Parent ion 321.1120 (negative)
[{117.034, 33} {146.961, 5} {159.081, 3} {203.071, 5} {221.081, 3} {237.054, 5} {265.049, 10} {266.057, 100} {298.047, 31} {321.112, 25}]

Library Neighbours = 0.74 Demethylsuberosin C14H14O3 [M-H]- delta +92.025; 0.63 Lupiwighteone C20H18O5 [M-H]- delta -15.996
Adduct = [M-H]-
Formula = C20H18O4
Fragments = 266.057 C16H10O4-; 265.049 C16H9O4-; 117.034 C8H5O-
Class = Flavones
Np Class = Shikimates and Phenylpropanoids; Flavonoids
Groups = phenol; benzene ring; prenyl
Smiles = CC(C)=CCc1cc2c(=O)cc(-c3ccc(O)cc3)oc2cc1O
Name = Licoflavone A
Instrument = Orbitrap ID-X
Collision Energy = NCE 45
